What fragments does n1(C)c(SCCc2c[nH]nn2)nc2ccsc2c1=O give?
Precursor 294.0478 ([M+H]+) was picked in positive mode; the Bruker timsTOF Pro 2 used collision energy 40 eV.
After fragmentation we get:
Large (30-100%): 68.050 165.012 [C7H5N2OS+] | Medium (5-30%): 95.991 96.056 [C4H6N3+] 100.022 124.022 126.001 138.001 167.008 167.958 [C6H2NOS2+] 199.000 [C7H7N2OS2+] 205.044 232.054 | Small (0-5%): 110.007 111.001 [C4H3N2S+] 124.994 137.016 [C6H5N2S+] 167.028 [C7H7N2OS+] 191.995 207.989 [C9H6NOS2+]
CCS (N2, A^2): 159.0
